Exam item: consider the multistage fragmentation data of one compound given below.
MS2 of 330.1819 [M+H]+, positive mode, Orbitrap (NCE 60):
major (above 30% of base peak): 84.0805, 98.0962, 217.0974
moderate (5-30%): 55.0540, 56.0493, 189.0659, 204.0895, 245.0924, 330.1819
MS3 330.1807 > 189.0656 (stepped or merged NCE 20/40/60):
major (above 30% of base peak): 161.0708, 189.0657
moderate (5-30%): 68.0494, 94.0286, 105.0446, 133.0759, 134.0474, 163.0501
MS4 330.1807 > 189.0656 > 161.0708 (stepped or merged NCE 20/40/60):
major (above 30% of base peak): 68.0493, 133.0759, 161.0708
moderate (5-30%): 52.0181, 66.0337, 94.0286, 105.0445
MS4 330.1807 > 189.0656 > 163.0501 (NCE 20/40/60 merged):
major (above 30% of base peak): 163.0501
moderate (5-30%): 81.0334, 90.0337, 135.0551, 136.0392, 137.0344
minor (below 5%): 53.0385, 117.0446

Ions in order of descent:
C18H24N3O3+ -(C8H15NO)-> C10H9N2O2+ -(CO)-> C9H9N2O+
C18H24N3O3+ -(C8H15NO)-> C10H9N2O2+ -(C2H2)-> C8H7N2O2+
Q: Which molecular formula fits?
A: C18H23N3O3
Q: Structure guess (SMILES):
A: C1CCCN(C(=O)Cn2c(CC)nc3cc4c(cc32)OCCO4)C1
